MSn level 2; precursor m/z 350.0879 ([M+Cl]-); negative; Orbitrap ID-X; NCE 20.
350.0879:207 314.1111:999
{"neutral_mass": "315.1195", "formula": "C14H16F3N3O2", "precursor_ion": "C14H16ClF3N3O2-", "fragments": "314.1111 C14H15F3N3O2-", "neutral_losses": "ClH (hydrogen chloride) to 314.1111", "smiles": "C1NCCC1NC(=O)CNC(=O)c1cccc(C(F)(F)F)c1"}
